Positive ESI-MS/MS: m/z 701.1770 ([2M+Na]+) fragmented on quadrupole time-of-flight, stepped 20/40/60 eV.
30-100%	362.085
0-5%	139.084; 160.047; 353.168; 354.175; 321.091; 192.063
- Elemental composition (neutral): C14H12F3N5O2
- What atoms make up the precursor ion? C28H24F6N10NaO4+
- Substructure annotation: amide; benzene ring; indole; trifluoromethyl
- Give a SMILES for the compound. Cn1c(C(=O)NCc2n[nH]c(=O)[nH]2)cc2cc(C(F)(F)F)ccc21
